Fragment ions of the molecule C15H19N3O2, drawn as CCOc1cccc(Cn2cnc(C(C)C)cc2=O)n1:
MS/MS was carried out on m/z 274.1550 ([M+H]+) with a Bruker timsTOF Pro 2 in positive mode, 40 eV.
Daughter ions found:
80.0497 | 100
136.0761 | 28
81.0337 | 22
108.0449 | 20
112.0759 | 15
91.0542 | 10
77.0389 | 10
93.0701 | 10
CCS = 165.4
